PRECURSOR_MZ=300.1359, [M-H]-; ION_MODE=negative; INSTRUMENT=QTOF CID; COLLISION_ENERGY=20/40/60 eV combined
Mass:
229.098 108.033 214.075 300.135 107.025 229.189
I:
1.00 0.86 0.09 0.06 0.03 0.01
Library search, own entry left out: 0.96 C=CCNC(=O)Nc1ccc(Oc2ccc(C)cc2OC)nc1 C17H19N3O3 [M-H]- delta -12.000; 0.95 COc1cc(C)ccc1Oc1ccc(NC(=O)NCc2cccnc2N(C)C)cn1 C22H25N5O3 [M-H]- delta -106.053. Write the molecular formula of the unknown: C16H19N3O3. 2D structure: CCNC(=O)Nc1ccc(Oc2ccc(C)cc2OC)nc1.
